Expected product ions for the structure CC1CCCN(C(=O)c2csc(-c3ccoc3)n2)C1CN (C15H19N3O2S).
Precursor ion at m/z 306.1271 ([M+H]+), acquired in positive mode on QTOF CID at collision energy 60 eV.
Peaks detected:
strong (>30%): 106.029 150.002 177.997
medium (5-30%): 95.086 98.097 112.113 122.007
weak (<5%): 196.007
CCS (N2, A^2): 175.2
